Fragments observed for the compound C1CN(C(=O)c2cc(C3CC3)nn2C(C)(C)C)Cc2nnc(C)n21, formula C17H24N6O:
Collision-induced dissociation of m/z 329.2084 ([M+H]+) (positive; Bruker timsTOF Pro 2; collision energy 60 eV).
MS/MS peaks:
77.039 (72), 80.050 (5), 84.056 (6, C3H6N3+), 96.056 (30, C4H6N3+), 135.056 (100, C7H7N2O+), 137.083 (4, C6H9N4+), 138.090 (4), 139.098 (51, C6H11N4+)
CCS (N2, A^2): 186.1
